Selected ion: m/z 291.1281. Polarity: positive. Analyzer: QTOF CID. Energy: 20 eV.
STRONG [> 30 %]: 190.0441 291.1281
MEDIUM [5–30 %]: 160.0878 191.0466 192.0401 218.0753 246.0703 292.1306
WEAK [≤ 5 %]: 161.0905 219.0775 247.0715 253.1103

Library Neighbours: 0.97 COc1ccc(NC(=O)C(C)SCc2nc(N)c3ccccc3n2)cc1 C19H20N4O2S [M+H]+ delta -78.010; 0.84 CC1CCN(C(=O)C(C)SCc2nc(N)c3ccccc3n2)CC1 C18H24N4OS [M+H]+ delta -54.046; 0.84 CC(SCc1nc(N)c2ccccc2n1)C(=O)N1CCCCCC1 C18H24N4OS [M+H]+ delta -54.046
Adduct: [M+H]+
Candidate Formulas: C14H18N4OS (+2.4 ppm), C12H20FN2O3P (+4.4 ppm), C16H16F2N2O (-7.7 ppm), C11H22N4OS2 (-9.2 ppm); 28 CHNOPSFCl formulas within 10 ppm
Formula: C14H18N4OS
Fragments: 246.0703 C12H12N3OS+; 218.0753 C11H12N3S+; 190.0441 C9H8N3S+; 160.0878 C9H10N3+
Smiles: CC(SCc1nc(N)c2ccccc2n1)C(=O)N(C)C
